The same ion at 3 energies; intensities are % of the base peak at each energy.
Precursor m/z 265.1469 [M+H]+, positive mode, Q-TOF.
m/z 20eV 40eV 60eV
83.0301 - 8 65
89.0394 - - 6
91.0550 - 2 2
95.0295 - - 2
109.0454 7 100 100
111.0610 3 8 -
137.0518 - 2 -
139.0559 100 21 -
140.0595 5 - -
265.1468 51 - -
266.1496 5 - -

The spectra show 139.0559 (C8H8FO+) as the strongest signal at low energy, with 109.0454 (C7H6F+) taking its place at high energy.
Assigned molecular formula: C13H17FN4O
Suggested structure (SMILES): COc1ccc(F)cc1CNc1nnc(C(C)C)[nH]1
